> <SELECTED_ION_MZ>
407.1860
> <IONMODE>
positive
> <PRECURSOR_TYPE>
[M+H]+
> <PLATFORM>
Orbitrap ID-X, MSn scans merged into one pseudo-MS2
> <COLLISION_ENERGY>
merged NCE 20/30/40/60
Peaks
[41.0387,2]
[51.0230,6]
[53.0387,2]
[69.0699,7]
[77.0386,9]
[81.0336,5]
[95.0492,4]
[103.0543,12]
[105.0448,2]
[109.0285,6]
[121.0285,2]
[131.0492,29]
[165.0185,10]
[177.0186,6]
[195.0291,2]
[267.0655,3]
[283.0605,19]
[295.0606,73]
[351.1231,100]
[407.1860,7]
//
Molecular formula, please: C25H26O5. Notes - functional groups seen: phenol, benzene ring, prenyl. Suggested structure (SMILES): c1(-c2ccc(O)c(CC=C(C)C)c2)coc2c(CC=C(C)C)c(O)cc(O)c2c1=O. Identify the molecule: isolupalbigenin.
